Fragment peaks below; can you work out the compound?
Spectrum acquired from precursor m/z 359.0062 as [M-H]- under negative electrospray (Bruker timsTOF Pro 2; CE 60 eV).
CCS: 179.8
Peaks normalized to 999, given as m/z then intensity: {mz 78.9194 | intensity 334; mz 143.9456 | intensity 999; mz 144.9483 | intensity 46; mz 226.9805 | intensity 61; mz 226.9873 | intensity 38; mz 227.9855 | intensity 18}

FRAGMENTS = 143.9456 C4H3BrN-; 78.9194 Br-
FORMULA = C13H17BrN2O3S
RDBE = 6
SMILES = CC(C)n1cc(Br)cc1C(=O)NC1(C(=O)O)CCSC1
